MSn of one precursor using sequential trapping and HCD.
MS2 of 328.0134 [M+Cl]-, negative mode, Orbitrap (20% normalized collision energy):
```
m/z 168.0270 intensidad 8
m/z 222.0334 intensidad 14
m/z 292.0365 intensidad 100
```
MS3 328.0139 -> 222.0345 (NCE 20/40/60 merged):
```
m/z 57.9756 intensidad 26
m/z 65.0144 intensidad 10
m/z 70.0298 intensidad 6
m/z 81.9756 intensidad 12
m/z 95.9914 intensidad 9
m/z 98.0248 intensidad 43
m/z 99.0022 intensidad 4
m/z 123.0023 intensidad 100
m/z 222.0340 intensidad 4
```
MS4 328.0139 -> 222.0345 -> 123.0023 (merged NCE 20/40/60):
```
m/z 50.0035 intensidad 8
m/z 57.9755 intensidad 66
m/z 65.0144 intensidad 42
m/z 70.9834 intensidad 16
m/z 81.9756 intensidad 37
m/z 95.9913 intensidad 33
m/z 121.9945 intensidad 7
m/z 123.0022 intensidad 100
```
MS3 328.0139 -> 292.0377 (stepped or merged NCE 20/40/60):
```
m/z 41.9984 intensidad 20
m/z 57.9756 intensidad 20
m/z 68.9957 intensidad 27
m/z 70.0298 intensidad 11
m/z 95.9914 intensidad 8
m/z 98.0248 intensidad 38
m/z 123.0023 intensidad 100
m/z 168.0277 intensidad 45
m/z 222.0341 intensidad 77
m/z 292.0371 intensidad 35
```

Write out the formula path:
C10H10ClF3N3O2S- -(CH2ClF3)-> C9H8N3O2S- -(C4H5NO2)-> C5H3N2S-
C10H10ClF3N3O2S- -(ClH)-> C10H9F3N3O2S-
From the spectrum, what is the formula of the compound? C10H10F3N3O2S. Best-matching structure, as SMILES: CC(O)(CNC(=O)c1csc2cncn12)C(F)(F)F. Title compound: N-(3,3,3-trifluoro-2-hydroxy-2-methylpropyl)imidazo[4,3-b][1,3]thiazole-3-carboxamide.
